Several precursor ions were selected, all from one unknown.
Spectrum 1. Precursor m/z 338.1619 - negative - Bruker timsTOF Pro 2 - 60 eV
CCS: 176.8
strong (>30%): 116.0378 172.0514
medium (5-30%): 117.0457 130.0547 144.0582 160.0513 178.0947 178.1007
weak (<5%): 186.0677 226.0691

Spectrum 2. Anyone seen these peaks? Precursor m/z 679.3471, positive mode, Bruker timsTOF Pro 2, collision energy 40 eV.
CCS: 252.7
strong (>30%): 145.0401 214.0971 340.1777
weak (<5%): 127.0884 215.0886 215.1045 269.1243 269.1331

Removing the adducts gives 339.1692 from 338.1619 as [M-H]-, 339.1699 from 679.3471 as [2M+H]+.
1. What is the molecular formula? C18H21N5O2
2. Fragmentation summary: from the [M-H]- precursor, 172.0514 C9H6N3O-, 160.0513 C8H6N3O-, 130.0547 C8H6N2-, 117.0457 C7H5N2-, 116.0378 C7H4N2-
3. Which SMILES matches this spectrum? COc1c(C2CCCN2C(=O)c2cccc3[nH]ncc23)c(C)nn1C
